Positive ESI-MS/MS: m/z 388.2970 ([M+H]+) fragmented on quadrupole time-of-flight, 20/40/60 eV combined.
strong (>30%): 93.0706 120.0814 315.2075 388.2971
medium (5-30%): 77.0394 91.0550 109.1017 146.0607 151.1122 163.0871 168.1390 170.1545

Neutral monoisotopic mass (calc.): 387.2886
Product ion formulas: 315.2075 C19H27N2O2+; 146.0607 C9H8NO+; 120.0814 C8H10N+; 93.0706 C7H9+; 91.0550 C7H7+
Which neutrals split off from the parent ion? C4H11N (diethylamine) to 315.2075
Candidate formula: C23H37N3O2
Sum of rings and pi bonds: 7
Structure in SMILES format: CCN(CC)Cc1ccc(CNC(=O)NC2CCC3(CCOCC3)CC2)cc1
